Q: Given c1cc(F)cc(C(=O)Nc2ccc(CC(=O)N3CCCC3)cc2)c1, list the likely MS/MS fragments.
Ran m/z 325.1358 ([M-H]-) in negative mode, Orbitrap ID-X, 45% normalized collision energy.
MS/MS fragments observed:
95.030 / 100 (C6H4F-), 325.136 / 71 (C19H18FN2O2-), 229.098 / 63 (C13H13N2O2-), 227.075 / 26 (C14H10FNO-), 201.067 / 14 (C11H9N2O2-), 41.998 / 12 (CNO-), 110.061 / 7 (C6H8NO-), 75.024 / 7 (C6H3-)
